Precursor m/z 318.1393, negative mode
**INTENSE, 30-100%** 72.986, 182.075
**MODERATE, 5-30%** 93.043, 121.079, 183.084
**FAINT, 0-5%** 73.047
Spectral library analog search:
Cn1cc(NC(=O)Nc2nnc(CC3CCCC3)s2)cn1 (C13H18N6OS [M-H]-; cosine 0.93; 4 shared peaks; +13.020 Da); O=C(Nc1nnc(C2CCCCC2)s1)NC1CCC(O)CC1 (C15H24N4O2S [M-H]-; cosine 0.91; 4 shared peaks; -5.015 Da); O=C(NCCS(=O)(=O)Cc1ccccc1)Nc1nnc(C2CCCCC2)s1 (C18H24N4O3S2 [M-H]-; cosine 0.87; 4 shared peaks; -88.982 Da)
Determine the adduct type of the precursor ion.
[M-H]-
Formula:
C15H21N5OS
Label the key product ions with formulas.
182.075 C8H12N3S-, 121.079 C7H9N2-
Groups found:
nitrile; urea
Proposed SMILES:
N#CCCN(C(=O)Nc1nnc(C2CCCCC2)s1)C1CC1
Exam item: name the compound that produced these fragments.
3-(2-cyanoethyl)-1-(5-cyclohexyl-1,3,4-thiadiazol-2-yl)-3-cyclopropylurea
Instrument:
Bruker timsTOF Pro 2
Energy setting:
60 eV
Collision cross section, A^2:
185.7
